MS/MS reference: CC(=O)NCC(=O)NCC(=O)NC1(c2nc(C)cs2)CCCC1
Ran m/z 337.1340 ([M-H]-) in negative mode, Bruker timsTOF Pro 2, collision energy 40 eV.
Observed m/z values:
238.102(9%)|196.107(4%)|139.088(11%)|98.008(100%)
CCS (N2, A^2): 185.9
